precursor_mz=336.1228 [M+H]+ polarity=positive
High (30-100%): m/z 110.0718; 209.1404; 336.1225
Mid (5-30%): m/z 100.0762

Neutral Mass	335.1149
Candidate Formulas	C11H19FN5O4P (-1.0 ppm), C15H18ClN5O2 (+1.9 ppm), C11H23ClFNO7 (+2.4 ppm), C15H17F4NO3 (+3.2 ppm); 67 CHNOPSFCl formulas within 10 ppm
Formula	C15H18ClN5O2
Precursor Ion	C15H19ClN5O2+
Fragments	209.1404 C10H17N4O+, 110.0718 C5H8N3+, 100.0762 C5H10NO+
Smiles	COC1CC(c2nnc3n2CCC3)N(C(=O)c2cc(Cl)c[nH]2)C1
Instrument	Bruker timsTOF Pro 2
Collision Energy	20 eV
Ccs	180.8
